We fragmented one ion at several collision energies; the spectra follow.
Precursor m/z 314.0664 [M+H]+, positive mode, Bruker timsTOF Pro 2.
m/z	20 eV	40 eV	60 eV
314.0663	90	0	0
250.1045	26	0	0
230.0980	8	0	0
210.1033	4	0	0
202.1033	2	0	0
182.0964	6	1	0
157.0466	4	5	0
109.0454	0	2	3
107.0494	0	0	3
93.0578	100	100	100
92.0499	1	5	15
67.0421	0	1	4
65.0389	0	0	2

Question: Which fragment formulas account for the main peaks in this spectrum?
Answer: 93.0578 C6H7N+, 92.0499 C6H6N+
Question: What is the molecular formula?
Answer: C14H13F2NO3S
Question: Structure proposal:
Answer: c1cc(CS(=O)(=O)Cc2cccc(OC(F)F)c2)ccn1
